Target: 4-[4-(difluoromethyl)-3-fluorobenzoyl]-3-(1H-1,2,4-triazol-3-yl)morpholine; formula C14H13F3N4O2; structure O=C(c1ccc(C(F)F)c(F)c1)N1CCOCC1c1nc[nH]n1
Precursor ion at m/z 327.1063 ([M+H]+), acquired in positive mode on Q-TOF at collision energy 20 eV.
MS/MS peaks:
(70.0406,2)
(86.0605,59)
(173.0210,63)
(216.0635,4)
(242.0540,14)
(258.0740,18)
(327.1065,100)
CCS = 174.1
